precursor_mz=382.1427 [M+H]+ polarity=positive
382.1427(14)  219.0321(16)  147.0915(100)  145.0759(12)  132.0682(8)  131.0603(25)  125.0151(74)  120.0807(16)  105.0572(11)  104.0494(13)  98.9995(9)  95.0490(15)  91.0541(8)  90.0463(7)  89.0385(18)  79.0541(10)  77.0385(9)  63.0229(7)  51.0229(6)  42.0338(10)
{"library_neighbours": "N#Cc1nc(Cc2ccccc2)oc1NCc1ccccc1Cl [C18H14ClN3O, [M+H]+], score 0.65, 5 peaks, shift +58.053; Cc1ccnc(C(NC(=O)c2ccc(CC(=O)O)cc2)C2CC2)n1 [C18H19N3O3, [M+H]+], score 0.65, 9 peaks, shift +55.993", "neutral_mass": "381.1356", "formula": "C20H20ClN5O", "diagnostic_ions": "125.0151 = chlorobenzyl; 77.0385 = phenyl", "smiles": "CN(C)c1ccc(C=NNC(=O)c2ccn(Cc3ccc(Cl)cc3)n2)cc1", "instrument": "Orbitrap ID-X, MSn scans merged into one pseudo-MS2", "collision_energy": "stepped or merged NCE 20/30/40/60"}
